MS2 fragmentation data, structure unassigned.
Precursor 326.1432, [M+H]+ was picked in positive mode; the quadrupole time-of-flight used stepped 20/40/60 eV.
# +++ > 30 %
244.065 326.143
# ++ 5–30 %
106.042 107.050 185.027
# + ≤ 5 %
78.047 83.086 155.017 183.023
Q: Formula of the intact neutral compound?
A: C16H23NO4S
Q: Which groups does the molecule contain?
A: amide; benzene ring
Q: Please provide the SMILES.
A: CN(C(=O)COc1ccc(S(C)(=O)=O)cc1)C1CCCCC1
Q: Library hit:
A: N-cyclohexyl-2-(4-methanesulfonylphenoxy)-N-methylacetamide
